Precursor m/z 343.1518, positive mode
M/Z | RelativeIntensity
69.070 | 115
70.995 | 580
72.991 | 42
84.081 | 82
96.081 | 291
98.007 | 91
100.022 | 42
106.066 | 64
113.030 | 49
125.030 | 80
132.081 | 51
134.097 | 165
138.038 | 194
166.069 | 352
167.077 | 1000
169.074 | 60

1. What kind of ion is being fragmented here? [M+H]+
2. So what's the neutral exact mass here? 342.1436
3. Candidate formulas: C12H23FN2O8 (+2.0 ppm), C16H26N2O2S2 (+2.8 ppm), C24H19FO (+7.4 ppm), C13H22N6O3S (-8.4 ppm); 62 CHNOPSFCl formulas within 10 ppm
4. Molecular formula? C16H26N2O2S2
5. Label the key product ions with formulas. 167.077 C9H13NS+, 166.069 C9H12NS+, 138.038 C7H8NS+, 96.081 C6H10N+, 69.070 C5H9+
6. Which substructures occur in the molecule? amide, thiazole
7. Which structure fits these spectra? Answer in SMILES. O=S(CC(=O)NC(C)(C)CC)Cc1csc(C2CCCC2)n1
8. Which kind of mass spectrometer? Bruker timsTOF Pro 2
9. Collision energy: 60 eV
10. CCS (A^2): 181.2
